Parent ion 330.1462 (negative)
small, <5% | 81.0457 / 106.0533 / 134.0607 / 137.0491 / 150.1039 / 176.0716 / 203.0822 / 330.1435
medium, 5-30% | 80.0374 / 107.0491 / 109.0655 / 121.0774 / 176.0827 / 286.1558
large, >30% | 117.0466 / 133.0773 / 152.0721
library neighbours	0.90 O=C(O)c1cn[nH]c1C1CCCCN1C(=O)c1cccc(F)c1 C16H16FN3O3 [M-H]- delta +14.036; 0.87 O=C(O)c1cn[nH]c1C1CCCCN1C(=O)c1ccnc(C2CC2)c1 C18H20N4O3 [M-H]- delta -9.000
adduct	[M-H]-
formula	C17H21N3O4
smiles	c1(C(=O)N2CCCCC2c2[nH]ncc2C(=O)O)c(C)oc(C)c1C
instrument	Bruker timsTOF Pro 2
collision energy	40 eV
ccs	175.1
